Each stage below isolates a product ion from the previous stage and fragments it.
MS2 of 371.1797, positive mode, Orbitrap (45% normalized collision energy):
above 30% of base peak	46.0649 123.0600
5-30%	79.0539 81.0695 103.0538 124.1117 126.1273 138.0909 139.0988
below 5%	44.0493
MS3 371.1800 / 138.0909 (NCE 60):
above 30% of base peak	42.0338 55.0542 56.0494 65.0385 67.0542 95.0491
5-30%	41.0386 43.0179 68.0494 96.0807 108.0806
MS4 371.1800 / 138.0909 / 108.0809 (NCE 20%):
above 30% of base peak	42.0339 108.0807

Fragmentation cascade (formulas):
C18H28FN2O3S+, minus C10H16FNO2S gives C8H12NO+, minus CH2O gives C7H10N+
ADDUCT	[M+H]+
FORMULA	C18H27FN2O3S
SMILES	CN(C)C1CCC2C(C1)OCCN2S(=O)(=O)CCc1ccc(F)cc1
